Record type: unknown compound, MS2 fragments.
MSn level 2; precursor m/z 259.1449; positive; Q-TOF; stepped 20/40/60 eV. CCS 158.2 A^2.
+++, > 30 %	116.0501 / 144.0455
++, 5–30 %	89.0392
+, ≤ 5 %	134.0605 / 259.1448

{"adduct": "[M+H]+", "formula": "C15H18N2O2", "smiles": "CC1COCCN(C(=O)c2cccc3[nH]ccc23)C1", "name": "4-(6-methyl-1,4-oxazepane-4-carbonyl)-1H-indole"}
